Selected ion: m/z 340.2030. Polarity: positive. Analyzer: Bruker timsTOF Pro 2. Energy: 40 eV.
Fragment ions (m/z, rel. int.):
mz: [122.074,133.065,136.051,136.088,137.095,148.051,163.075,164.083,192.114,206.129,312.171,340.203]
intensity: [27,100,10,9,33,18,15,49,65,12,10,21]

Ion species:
[M+H]+
Main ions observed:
206.129 C11H16N3O+; 192.114 C10H14N3O+; 164.083 C8H10N3O+; 163.075 C10H11O2+; 133.065 C9H9O+
The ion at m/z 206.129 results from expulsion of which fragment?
C9H10O
What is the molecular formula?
C20H25N3O2
Any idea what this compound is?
N-[6-(diethylamino)pyridin-3-yl]-2-(3,4-dihydro-1H-2-benzopyran-1-yl)acetamide
Structural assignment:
CCN(CC)c1ccc(NC(=O)CC2OCCc3ccccc32)cn1
